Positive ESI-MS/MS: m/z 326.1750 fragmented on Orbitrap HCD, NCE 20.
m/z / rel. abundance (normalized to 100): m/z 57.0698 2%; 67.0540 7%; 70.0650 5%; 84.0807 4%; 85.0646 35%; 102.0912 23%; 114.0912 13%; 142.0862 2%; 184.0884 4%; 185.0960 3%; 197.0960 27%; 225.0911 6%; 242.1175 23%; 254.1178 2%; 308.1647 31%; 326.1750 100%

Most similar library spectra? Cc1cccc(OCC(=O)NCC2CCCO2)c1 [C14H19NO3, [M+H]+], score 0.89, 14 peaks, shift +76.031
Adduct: [M+H]+
Candidate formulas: C20H23NO3 (-0.2 ppm), C18H25F2NS (+0.4 ppm), C10H21F2N7O3 (+1.0 ppm), C15H26F3NOS (-3.1 ppm), C14H29Cl2N3O (-3.2 ppm); 16 CHNOPSFCl formulas within 5 ppm
Q: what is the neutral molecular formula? C20H23NO3
Losses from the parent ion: H2O (water) to 308.1647
Number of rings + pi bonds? 10
Give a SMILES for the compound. Cc1ccc(-c2ccc(OCC(=O)NCC3CCCO3)cc2)cc1
